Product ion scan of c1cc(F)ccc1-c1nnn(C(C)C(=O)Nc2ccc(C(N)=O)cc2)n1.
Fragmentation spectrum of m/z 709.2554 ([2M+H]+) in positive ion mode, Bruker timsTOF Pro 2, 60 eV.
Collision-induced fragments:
122.040 100; 132.081 31 C9H10N+; 146.023 31 C8H4NO2+; 161.072 52; 163.050 61 C8H7N2O2+; 163.067 84; 175.087 79 C10H11N2O+; 282.104 75
CCS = 252.4
